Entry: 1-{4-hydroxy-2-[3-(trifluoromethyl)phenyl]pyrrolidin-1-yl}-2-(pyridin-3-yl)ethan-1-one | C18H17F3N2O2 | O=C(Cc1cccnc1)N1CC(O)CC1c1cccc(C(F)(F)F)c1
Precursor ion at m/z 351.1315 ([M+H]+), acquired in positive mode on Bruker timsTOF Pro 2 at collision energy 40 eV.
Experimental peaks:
(120.0448 1.00); (212.0886 0.76); (331.1258 0.55); (210.0730 0.54); (92.0502 0.28); (194.0782 0.23); (93.0578 0.22); (303.1314 0.21)
Ion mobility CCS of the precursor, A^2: 175.5
